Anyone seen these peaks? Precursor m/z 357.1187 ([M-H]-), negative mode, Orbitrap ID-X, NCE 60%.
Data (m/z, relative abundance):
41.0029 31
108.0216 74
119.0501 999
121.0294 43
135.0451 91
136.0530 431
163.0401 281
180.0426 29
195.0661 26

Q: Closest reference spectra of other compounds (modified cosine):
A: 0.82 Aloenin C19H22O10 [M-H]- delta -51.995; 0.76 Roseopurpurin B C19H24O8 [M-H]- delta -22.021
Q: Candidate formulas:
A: C17H21ClF2N2O2 (0.0 ppm), C14H24F2O6S (-0.5 ppm), C16H22O9 (-1.1 ppm), C15H17F3N4O3 (+2.0 ppm), C15H26ClF2O3P (-4.6 ppm); 47 CHNOPSFCl formulas within 5 ppm
Q: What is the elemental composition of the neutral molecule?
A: C16H22O9
Q: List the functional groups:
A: carboxylic acid; alcohol; methoxy; glycoside; benzene ring
Q: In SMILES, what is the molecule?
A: COc1c(CCC(=O)O)cccc1OC1OC(CO)C(O)C(O)C1O
